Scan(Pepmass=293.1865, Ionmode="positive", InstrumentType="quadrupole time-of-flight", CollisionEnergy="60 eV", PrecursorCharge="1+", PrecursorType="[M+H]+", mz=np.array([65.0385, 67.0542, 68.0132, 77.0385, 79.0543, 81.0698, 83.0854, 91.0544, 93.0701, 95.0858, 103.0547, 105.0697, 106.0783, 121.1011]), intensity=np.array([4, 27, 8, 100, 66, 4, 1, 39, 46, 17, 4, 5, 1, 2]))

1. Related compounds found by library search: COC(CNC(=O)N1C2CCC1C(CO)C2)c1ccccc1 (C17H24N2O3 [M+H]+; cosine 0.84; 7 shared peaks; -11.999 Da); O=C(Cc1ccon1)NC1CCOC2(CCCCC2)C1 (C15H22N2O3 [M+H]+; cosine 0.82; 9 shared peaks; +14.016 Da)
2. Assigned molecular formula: C16H24N2O3
3. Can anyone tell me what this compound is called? N-{1-oxaspiro[4.5]decan-4-yl}-3-(propan-2-yl)-1,2-oxazole-5-carboxamide
4. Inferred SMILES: N(C(=O)c1cc(C(C)C)no1)C1CCOC12CCCCC2
